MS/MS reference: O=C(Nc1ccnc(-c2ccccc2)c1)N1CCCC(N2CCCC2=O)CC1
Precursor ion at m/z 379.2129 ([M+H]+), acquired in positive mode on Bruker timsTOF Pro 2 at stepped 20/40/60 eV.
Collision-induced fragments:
96.0446 2 C5H6NO+
98.0968 7 C6H12N+
119.0245 4 C6H3N2O+
166.1229 2 C10H16NO+
183.1501 52 C10H19N2O+
197.0716 100 C12H9N2O+
379.2132 5 C22H27N4O2+
Collision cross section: 195.9
